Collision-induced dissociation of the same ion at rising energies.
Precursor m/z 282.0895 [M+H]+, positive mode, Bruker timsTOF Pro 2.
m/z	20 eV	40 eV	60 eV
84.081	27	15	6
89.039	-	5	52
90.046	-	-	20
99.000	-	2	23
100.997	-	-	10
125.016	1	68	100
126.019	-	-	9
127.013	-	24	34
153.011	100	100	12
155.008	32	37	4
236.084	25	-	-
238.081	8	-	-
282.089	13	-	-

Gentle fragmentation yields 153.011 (C8H6ClO+) as the main ion, while stronger fragmentation makes 125.016 (C7H6Cl+) the main ion.
Assigned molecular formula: C14H16ClNO3
What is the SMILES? Cc1ccc(C(=O)N2CCCC2(C)C(=O)O)cc1Cl
Name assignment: 1-(3-chloro-4-methylbenzoyl)-2-methylpyrrolidine-2-carboxylic acid
